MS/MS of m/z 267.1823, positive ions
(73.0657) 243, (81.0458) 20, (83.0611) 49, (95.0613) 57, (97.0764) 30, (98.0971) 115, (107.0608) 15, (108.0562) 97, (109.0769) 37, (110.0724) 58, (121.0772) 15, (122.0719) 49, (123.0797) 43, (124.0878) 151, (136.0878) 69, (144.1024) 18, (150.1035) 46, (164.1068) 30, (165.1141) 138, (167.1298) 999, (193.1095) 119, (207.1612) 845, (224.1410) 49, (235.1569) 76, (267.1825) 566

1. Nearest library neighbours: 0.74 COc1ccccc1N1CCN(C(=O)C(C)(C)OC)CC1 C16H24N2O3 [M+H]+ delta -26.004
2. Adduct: [M+H]+
3. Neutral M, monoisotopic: 266.1743
4. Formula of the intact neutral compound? C13H22N4O2
5. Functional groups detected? amide; methoxy; piperazine; pyrazole
6. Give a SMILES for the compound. CCC(OC)C(=O)N1CCN(c2cnn(C)c2)CC1
7. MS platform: Bruker timsTOF Pro 2
8. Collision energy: 20/40/60 eV combined
9. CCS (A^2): 165.1
